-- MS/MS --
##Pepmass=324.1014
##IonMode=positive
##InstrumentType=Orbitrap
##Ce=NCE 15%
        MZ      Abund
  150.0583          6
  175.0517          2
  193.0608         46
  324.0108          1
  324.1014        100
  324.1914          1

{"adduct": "[M+H]+", "neutral_mass": "323.0940", "candidate_formulas": "C14H17N3O4S (+0.5 ppm), C11H15F2N3O6 (+3.8 ppm), C9H12F3N7O3 (-3.9 ppm), C8H20Cl2FN5O3 (+4.3 ppm), C16H19Cl2N3 (-4.6 ppm); 35 CHNOPSFCl formulas within 5 ppm", "formula": "C14H17N3O4S", "rdbe": "8", "smiles": "Cc1ccc(-c2cc(C(=O)N3CCC(S(C)(=O)=O)C3)n[nH]2)o1"}
